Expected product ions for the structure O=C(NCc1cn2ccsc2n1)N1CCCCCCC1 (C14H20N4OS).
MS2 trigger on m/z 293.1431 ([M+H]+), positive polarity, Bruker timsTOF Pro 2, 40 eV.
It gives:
111.0020, 5; 112.1127, 3; 114.1286, 7; 137.0177, 100; 140.1083, 6; 180.0234, 4
Collision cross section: 169.9
